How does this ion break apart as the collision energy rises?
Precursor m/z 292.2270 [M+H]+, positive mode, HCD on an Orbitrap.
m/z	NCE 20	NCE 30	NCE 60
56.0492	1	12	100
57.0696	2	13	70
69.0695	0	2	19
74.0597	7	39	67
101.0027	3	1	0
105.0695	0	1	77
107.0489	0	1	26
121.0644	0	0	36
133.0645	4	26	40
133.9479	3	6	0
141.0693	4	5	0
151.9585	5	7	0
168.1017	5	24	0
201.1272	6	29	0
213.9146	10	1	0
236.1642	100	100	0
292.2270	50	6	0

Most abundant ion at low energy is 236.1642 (C14H22NO2+); at high energy it is 56.0492 (C3H6N+).
{"fragments": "236.1642 C14H22NO2+, 201.1272 C14H17O+, 168.1017 C9H14NO2+, 133.0645 C9H9O+, 121.0644 C8H9O+, 107.0489 C7H7O+, 105.0695 C8H9+, 74.0597 C3H8NO+", "formula": "C18H29NO2", "smiles": "CC(C)(C)NCC(O)COc1ccccc1C1CCCC1", "name": "penbutolol"}
